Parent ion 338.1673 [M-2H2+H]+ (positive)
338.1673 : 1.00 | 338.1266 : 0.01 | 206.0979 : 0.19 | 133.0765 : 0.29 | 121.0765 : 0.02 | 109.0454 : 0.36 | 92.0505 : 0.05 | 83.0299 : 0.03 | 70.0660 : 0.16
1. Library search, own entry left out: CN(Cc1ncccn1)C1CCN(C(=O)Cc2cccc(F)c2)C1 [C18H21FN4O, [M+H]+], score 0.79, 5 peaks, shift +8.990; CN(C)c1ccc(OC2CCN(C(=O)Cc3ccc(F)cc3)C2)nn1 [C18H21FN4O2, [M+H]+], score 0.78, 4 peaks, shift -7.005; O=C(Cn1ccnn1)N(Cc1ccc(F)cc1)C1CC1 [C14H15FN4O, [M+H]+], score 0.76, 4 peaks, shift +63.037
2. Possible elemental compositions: C17H25F2N3O2 (-0.5 ppm), C14H32ClN3O2S (+2.8 ppm), C20H24FN3O (+2.9 ppm), C10H22F3N9O (+4.1 ppm), C15H24F5N3 (+6.7 ppm); 30 CHNOPSFCl formulas within 10 ppm
3. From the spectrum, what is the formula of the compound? C20H24FN3O
4. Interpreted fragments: 206.0979 C12H13FNO+, 133.0765 C8H9N2+, 109.0454 C7H6F+, 70.0660 C4H8N+
5. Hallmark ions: 109.0454 = fluorobenzyl; 70.0660 = pyrrolinium (proline/pyrrolidine immonium)
6. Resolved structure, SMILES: c1cc(CC(=O)N2CCC(n3c(C)nc4c3CCCC4)C2)ccc1F
7. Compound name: 2-(4-fluorophenyl)-1-[3-(2-methyl-4,5,6,7-tetrahydro-1H-1,3-benzodiazol-1-yl)pyrrolidin-1-yl]ethan-1-one
8. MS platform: Bruker timsTOF Pro 2
9. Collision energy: stepped 20/40/60 eV
10. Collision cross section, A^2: 177.3
